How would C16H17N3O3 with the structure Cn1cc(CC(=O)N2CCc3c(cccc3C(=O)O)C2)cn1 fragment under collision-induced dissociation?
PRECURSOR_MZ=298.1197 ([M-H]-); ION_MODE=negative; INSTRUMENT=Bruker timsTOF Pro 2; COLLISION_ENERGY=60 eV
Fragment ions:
(91.0531, 9);(93.0444, 28) = C5H5N2-;(95.0600, 32) = C5H7N2-;(103.0528, 6);(106.0173, 29) = C5H2N2O-;(108.0316, 11) = C5H4N2O-;(121.0386, 45);(128.0523, 8) = C9H6N-;(130.0651, 100) = C9H8N-;(132.0832, 12) = C9H10N-;(133.0628, 11);(133.0664, 16) = C9H9O-;(144.0454, 7) = C9H6NO-
CCS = 190.6
